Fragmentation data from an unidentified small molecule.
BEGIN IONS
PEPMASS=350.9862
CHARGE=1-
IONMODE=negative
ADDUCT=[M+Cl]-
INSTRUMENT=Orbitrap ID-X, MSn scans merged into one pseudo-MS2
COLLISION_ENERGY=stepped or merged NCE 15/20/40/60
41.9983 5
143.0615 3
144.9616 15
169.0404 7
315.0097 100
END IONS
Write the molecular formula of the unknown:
C16H10Cl2N2O
What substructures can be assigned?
amide; benzene ring; pyridine; aryl chloride
Annotation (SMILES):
O=C(Nc1cnc2ccccc2c1)c1ccc(Cl)c(Cl)c1
